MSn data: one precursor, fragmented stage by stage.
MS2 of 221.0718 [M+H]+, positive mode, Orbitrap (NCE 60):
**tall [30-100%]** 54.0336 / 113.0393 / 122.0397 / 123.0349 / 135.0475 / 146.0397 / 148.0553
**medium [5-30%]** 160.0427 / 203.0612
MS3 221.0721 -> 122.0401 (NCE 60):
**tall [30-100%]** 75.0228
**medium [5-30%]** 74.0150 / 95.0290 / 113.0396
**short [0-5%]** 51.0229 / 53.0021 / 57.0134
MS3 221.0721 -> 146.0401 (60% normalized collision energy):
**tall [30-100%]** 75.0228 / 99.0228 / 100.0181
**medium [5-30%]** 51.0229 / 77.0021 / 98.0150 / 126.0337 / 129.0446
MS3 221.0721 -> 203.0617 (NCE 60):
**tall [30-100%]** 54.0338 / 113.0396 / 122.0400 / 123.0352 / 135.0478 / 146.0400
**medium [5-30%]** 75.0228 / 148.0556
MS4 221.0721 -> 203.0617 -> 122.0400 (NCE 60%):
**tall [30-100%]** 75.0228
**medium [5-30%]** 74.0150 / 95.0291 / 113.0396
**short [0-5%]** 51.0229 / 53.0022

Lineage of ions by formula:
C11H10FN2O2+ -(C2H5NO2)-> C9H5FN+
C11H10FN2O2+ -(H2O)-> C11H8FN2O+
1. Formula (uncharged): C11H9FN2O2
2. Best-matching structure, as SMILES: Cc1cn(-c2ccc(F)cc2)nc1C(=O)O
3. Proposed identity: 1-(4-fluorophenyl)-4-methyl-1H-pyrazole-3-carboxylic acid
